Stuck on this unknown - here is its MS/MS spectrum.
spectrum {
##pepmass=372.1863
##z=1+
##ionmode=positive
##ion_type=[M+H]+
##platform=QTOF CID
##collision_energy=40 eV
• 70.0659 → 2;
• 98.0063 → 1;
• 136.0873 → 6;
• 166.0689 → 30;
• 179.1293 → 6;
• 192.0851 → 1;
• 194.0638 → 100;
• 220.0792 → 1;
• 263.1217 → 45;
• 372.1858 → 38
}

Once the [M+H]+ adduct is accounted for, M = 372.1863 - 1.0073 = 371.1790 Da.
Tolerance 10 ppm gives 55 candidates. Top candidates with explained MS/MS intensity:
C19H25N5OS +2.8 ppm, 100%
C16H23F2N5O3 +5.7 ppm, 100%
C16H29N5OS2 -6.3 ppm, 100%
C18H29NO5S +6.4 ppm, 100%
C19H25N5OS or C16H23F2N5O3? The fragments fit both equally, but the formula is C19H25N5OS (+2.8 ppm, RDBE 10).
How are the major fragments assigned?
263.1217 C14H19N2OS+, loss of C5H7N3
194.0638 C10H12NOS+, loss of C9H14N4
179.1293 C9H15N4+, loss of C10H11NOS
166.0689 C9H12NS+, loss of C10H14N4O
136.0873 C7H10N3+, loss of C12H16N2OS
Substructures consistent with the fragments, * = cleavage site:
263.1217 *CCN(CC*)C(=O)c1sc(C2CCCC2)nc1C
194.0638 *C(=O)c1sc(C2CCCC2)nc1C
179.1293 *N1CCN(c2ccnc(C)n2)CC1
166.0689 *c1sc(C2CCCC2)nc1C
Structure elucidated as Cc1nccc(N2CCN(C(=O)c3sc(C4CCCC4)nc3C)CC2)n1; its formula is C19H25N5OS.
